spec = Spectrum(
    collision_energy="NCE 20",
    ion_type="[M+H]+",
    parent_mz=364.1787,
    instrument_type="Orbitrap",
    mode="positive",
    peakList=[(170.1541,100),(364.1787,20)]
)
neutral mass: 363.1714
formula: C19H26ClN3O2
precursor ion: C19H27ClN3O2+
fragments: 170.1541 C10H20NO+
groups: alcohol, tertiary amine, benzene ring, piperidine, aryl chloride
smiles: CC(C)C1(CO)CCCN(CCc2nc(-c3cccc(Cl)c3)no2)C1
